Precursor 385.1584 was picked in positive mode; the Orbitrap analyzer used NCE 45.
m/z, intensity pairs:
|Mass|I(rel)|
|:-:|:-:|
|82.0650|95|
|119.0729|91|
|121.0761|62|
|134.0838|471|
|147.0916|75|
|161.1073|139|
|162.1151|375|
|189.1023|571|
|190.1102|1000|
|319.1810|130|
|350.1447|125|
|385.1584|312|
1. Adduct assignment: [M+H]+
2. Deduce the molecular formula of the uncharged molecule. C21H24N2O3S
3. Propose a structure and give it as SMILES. O=C1CCCCN1c1cccc(NS(=O)(=O)c2ccc3c(c2)CCCC3)c1
